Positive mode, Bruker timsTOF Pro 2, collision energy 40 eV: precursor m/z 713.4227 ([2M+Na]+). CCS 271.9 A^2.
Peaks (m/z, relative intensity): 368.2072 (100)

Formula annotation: C18H27N5O2. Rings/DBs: 8.
